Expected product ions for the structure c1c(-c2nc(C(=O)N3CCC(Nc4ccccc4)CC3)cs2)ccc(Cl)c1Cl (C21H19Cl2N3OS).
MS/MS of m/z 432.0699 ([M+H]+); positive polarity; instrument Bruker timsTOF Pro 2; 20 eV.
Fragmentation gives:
84.081|100,432.071|83,339.013|73,348.997|31,255.939|11,284.966|10,327.012|5.
Collision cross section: 194.3
